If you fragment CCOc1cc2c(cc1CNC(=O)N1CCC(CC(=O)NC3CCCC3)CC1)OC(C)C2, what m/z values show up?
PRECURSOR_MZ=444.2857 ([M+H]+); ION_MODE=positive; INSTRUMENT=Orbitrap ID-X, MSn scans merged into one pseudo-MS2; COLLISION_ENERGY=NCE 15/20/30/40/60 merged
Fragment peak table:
over 30% | 65.039 [C5H5+], 91.054 [C7H7+], 147.080 [C10H11O+], 191.107 [C12H15O2+]
5 to 30% | 77.039 [C6H5+], 79.054 [C6H7+], 95.049 [C6H7O+], 117.070 [C9H9+], 119.049 [C8H7O+], 148.088 [C10H12O+], 163.075 [C10H11O2+], 163.112 [C11H15O+]
